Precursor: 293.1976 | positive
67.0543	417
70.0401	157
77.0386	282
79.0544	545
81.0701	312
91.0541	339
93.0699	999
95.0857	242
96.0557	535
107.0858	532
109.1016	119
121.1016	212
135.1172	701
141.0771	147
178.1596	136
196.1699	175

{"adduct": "[M+H]+", "formula": "C15H24N4O2", "fragments": "135.1172 C10H15+, 107.0858 C8H11+, 96.0557 C4H6N3+, 93.0699 C7H9+, 79.0544 C6H7+", "groups": "amide", "smiles": "CC(C(=O)NCC1CCC2(CCCCC2)O1)n1cncn1", "name": "N-({1-oxaspiro[4.5]decan-2-yl}methyl)-2-(1H-1,2,4-triazol-1-yl)propanamide", "instrument": "Bruker timsTOF Pro 2", "collision_energy": "40 eV", "ccs": "180.2"}
